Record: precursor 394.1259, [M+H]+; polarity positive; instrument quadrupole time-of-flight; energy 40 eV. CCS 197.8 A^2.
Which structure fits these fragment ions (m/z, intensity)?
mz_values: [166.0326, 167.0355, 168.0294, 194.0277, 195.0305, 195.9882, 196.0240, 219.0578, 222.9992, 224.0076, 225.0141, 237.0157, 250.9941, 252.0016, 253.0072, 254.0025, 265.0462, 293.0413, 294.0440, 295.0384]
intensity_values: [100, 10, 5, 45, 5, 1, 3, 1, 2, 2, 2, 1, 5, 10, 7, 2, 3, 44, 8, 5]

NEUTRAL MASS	393.1181
FORMULA	C18H23N3O3S2
GROUPS	amide, thioether, thiophene, pyrimidine
SMILES	C=CCn1c(SCC(=O)NCC2CCCO2)nc2sc(C)c(C)c2c1=O
